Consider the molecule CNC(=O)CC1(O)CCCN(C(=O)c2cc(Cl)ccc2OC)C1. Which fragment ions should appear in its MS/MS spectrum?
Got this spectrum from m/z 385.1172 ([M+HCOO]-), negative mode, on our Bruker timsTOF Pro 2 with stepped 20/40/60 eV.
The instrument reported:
178.006	7	C9H5ClNO-
234.033	100	C12H9ClNO2-
266.060	41	C13H13ClNO3-
339.112	34	C16H20ClN2O4-
